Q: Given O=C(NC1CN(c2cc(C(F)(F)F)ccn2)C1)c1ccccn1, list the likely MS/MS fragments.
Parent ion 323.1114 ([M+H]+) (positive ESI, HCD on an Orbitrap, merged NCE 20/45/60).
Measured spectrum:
80.0492	5	C5H6N+
96.0441	26
124.0390	16
149.0708	8	C8H9N2O+
161.0708	10	C9H9N2O+
164.0316	9
175.0477	29	C7H6F3N2+
181.0570	4	C9H7F2N2+
201.0633	52	C9H8F3N2+
244.0692	9	C10H9F3N3O+
305.1009	5	C15H12F3N4+
323.1113	100	C15H14F3N4O+
